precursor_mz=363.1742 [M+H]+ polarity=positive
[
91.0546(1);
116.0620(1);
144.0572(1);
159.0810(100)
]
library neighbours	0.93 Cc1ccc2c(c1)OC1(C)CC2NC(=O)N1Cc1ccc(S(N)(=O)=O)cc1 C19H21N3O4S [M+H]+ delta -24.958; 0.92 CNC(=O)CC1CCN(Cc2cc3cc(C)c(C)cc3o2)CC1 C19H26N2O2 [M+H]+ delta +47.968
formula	C19H26N2O3S
fragments	159.0810 C11H11O+
rdbe	8
smiles	Cc1cc2cc(CN3CCCN(S(=O)(=O)C4CC4)CC3)oc2cc1C
instrument	Bruker timsTOF Pro 2
collision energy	40 eV
ccs	188.9
